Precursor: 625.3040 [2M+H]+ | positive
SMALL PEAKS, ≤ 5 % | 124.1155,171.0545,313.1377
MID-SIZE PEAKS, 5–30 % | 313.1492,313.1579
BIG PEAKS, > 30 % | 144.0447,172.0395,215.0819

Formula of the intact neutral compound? C18H20N2O3
What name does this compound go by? 3-(octahydro-2H-1,4-benzoxazine-4-carbonyl)-1,2-dihydroisoquinolin-1-one
Structural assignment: O=C(c1cc2ccccc2c(=O)[nH]1)N1CCOC2CCCCC21
Instrument: Bruker timsTOF Pro 2
CE: 60 eV
Collision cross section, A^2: 254.4
